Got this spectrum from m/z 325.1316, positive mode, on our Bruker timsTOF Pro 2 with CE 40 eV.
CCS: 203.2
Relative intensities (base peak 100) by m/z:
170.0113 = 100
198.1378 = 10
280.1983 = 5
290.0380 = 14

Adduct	[M+H]+
Neutral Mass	324.1241
Precursor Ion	C16H22ClN2O3+
Formula	C16H21ClN2O3
Rdbe	7
Groups	amide, methoxy, tertiary amine, benzene ring, piperidine, morpholine, aryl chloride
Smiles	COc1cc(C(=O)N2CCC3OCCN(C)C3C2)ccc1Cl
Name	6-(4-chloro-3-methoxybenzoyl)-4-methyl-octahydro-2H-pyrido[4,3-b][1,4]oxazine
